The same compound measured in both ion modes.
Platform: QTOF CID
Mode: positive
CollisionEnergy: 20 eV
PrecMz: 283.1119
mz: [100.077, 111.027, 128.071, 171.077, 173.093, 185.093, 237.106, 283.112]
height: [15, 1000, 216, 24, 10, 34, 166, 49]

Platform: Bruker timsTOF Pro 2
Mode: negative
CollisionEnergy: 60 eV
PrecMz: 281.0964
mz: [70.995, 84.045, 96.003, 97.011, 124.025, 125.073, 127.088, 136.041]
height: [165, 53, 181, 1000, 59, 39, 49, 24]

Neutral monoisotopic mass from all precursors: 282.1046 from 283.1119 as [M+H]+, 282.1037 from 281.0964 as [M-H]-.
1. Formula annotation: C13H18N2O3S
2. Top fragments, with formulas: from the [M-H]- precursor, 127.088 C6H11N2O-, 125.073 C6H9N2O-, 97.011 C5H5S-, 96.003 C5H4S-, 84.045 C4H6NO-
3. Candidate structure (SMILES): Cc1ccsc1CNC(=O)CN1CCCC1C(=O)O
